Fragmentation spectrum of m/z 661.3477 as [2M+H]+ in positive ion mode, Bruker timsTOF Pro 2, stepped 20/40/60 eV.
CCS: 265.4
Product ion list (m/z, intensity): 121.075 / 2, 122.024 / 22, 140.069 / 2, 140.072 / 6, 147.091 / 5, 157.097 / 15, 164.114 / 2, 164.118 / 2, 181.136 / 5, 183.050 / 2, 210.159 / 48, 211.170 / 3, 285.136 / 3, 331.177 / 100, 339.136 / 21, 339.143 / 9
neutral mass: 330.1692
formula: C17H22N4O3
precursor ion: C34H45N8O6+
fragments: 331.177 C17H23N4O3+, 210.159 C11H20N3O+, 122.024 C6H4NO2+
smiles: CCOCC1CN(C(=O)c2ccc(O)nc2)CC1c1cnn(C)c1
